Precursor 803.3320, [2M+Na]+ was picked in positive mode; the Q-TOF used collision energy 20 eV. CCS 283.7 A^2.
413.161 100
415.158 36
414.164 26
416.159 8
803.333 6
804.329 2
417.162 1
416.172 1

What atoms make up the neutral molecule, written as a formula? C21H27ClN2O3. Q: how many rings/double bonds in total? 9.
